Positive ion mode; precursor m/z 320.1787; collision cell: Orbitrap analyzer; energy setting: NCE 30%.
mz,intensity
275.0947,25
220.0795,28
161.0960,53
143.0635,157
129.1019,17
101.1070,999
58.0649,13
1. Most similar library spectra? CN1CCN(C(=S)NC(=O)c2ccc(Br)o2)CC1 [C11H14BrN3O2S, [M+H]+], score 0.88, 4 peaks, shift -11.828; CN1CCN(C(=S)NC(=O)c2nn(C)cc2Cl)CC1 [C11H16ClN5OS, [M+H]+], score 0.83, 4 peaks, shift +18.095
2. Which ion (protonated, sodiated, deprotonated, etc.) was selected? [M+H]+
3. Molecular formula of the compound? C17H25N3OS
4. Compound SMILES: CN1CCN(C(=S)NC(=O)c2ccc(C(C)(C)C)cc2)CC1
